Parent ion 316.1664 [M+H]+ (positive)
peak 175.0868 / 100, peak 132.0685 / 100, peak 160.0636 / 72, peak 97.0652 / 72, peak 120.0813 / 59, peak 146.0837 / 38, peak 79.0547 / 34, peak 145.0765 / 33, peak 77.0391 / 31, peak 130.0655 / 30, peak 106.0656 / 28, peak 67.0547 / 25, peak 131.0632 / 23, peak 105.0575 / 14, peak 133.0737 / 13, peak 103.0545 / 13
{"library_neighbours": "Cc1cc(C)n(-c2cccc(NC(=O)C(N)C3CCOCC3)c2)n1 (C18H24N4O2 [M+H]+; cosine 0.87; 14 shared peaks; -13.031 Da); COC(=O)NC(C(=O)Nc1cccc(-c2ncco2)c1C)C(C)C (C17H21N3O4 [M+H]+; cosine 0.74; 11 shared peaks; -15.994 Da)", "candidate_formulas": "C11H27Cl2N5O (-0.5 ppm), C17H21N3O3 (+2.6 ppm), C15H18FN7 (-5.2 ppm), C14H22F5NO (-9.6 ppm); 33 CHNOPSFCl formulas within 10 ppm", "formula": "C17H21N3O3", "fragments": "175.0868 C10H11N2O+; 160.0636 C9H8N2O+; 146.0837 C9H10N2+; 132.0685 C8H8N2+; 97.0652 C6H9O+", "groups": "amide, primary amine, benzene ring", "smiles": "Cc1ccc(NC(=O)C(N)C2CCOCC2)cc1-c1ncco1", "instrument": "Bruker timsTOF Pro 2", "collision_energy": "60 eV", "ccs": "178.8"}
